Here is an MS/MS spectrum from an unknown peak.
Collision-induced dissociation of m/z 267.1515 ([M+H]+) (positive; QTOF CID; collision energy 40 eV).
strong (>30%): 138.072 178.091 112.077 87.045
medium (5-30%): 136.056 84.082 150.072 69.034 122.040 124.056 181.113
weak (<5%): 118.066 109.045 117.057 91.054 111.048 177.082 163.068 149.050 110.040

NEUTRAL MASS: 266.1431
PRECURSOR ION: C14H20FN2O2+
FRAGMENTS: 178.091 C10H11FN2+; 138.072 C8H9FN+; 136.056 C8H7FN+; 112.077 C6H10NO+; 87.045 C4H7O2+
DIAGNOSTIC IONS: 109.045 = fluorobenzyl
FORMULA: C14H19FN2O2
RDBE: 6
GROUPS: carboxylic acid; tertiary amine; aniline nitrogen; benzene ring; piperazine; aryl fluoride
SMILES: O=C(O)CCCN1CCN(c2ccc(F)cc2)CC1
